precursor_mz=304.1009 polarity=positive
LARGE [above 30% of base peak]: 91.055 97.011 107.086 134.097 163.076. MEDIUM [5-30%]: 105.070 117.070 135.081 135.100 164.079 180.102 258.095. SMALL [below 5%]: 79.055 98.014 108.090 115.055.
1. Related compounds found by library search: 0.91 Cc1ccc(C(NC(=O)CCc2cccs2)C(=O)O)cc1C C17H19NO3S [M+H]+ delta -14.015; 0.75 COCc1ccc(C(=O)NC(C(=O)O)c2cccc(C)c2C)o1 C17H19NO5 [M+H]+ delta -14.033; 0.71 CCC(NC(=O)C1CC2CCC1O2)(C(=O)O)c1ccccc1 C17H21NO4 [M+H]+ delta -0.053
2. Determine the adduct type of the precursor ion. [M+H]+
3. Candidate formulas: C9H23ClN3O2PS (-0.3 ppm), C8H19ClFN5O2S (+1.4 ppm), C16H17NO3S (+2.3 ppm), C11H18ClN5OS (+5.2 ppm), C14H14FN5S (-5.8 ppm); 45 CHNOPSFCl formulas within 10 ppm
4. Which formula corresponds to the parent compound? C16H17NO3S
5. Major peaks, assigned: 163.076 C10H11O2+, 134.097 C9H12N+, 107.086 C8H11+, 97.011 C5H5S+, 91.055 C7H7+
6. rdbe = 9
7. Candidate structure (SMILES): Cc1cc(C)cc(C(NC(=O)Cc2ccsc2)C(=O)O)c1
8. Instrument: Bruker timsTOF Pro 2
9. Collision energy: stepped 20/40/60 eV
10. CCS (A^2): 246.3
